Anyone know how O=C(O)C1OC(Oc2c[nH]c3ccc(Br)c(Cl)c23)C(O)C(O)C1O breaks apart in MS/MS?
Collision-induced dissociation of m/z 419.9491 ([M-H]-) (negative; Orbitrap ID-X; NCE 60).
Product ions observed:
59.013 19
71.013 18
75.008 6
78.918 100
85.029 9
87.008 6
99.008 6
243.916 5
